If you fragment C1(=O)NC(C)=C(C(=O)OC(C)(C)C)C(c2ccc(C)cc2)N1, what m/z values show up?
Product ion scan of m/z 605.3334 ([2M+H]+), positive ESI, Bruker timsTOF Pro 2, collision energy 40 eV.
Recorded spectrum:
s, >30% | 247.109 [C13H15N2O3+]
m, 5-30% | 303.172 [C17H23N2O3+], 204.103 [C12H14NO2+], 186.092 [C12H12NO+], 155.046 [C6H7N2O3+]
w, <5% | 187.076 [C12H11O2+], 146.061 [C9H8NO+]
Collision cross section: 262.0
